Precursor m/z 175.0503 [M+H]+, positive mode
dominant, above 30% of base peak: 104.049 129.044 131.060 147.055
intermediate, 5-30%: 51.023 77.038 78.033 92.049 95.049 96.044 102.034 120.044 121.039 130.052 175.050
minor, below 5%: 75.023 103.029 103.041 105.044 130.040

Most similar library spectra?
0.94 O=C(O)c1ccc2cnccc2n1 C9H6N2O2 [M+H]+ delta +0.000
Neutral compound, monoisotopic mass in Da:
174.0429
Neutral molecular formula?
C9H6N2O2
Which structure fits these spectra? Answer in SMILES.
O=C(O)c1cnc2cccnc2c1
Putative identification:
1,5-Naphthyridine-3-carboxylic acid
Instrument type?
Orbitrap ID-X
CE:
NCE 60%
